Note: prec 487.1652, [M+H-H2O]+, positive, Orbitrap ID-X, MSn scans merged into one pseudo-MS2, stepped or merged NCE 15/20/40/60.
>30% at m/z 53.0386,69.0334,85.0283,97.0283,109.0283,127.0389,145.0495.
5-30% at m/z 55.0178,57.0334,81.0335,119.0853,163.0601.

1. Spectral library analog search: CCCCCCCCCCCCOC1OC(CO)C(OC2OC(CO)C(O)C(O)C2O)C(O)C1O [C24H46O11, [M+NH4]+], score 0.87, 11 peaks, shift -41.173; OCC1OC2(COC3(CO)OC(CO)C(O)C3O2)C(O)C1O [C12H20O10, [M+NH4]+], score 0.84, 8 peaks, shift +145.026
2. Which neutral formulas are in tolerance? C29H26F2N2O2S (+0.4 ppm), C18H32O16 (-1.1 ppm), C18H28F4N4O6S (+3.8 ppm), C21H22F6N6O2 (-4.7 ppm); 202 CHNOPSFCl formulas within 5 ppm
3. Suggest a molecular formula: C18H32O16
4. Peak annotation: 145.0495 C6H9O4+; 127.0389 C6H7O3+; 109.0283 C6H5O2+; 97.0283 C5H5O2+; 85.0283 C4H5O2+; 69.0334 C4H5O+; 55.0178 C3H3O+; 53.0386 C4H5+
5. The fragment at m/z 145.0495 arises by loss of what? C12H22O11
6. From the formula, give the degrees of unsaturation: 3
7. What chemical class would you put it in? Organic oxygen compounds > Organooxygen compounds > Carbohydrates and carbohydrate conjugates
8. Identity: Melezitose
9. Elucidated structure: OCC1OC(OC2C(O)C(CO)OC2(CO)OC2OC(CO)C(O)C(O)C2O)C(O)C(O)C1O
